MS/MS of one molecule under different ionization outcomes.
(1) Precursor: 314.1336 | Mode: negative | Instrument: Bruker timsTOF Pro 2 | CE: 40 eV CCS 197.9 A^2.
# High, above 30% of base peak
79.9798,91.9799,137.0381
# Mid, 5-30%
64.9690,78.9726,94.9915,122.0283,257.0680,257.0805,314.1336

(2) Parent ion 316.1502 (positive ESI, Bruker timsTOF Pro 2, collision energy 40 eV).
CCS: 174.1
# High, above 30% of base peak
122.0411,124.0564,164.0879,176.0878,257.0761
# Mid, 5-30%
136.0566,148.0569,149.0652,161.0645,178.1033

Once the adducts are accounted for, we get 315.1409 from 314.1336 as [M-H]-, 315.1429 from 316.1502 as [M+H]+.
Top-ranked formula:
C14H22FN3O2S
What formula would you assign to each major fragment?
from the [M-H]- precursor, 137.0381 C3H9N2O2S-; 94.9915 H3N2O2S-; 91.9799 CH2NO2S-; 79.9798 H2NO2S-; 78.9726 HNO2S-
Structure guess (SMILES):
CCCNS(=O)(=O)NCC1CCN(c2ccc(F)cc2)C1
